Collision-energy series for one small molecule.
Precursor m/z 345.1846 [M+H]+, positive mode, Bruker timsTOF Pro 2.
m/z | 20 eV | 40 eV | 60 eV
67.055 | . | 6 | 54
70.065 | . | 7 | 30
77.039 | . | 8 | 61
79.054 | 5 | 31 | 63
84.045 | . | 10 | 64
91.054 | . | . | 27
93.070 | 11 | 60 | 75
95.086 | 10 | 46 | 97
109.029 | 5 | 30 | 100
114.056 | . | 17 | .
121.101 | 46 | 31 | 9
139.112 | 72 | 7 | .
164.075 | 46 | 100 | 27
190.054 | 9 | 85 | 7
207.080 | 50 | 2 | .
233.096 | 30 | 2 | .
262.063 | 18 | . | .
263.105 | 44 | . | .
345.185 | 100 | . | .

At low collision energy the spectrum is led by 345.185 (C16H29N2O4S+); at high energy, 109.029 (C6H5O2+) takes over.
Formula: C16H28N2O4S
Smiles: CC1CN(C(=O)NC2CCOC3(CCCC3)C2)CC(C)S1(=O)=O
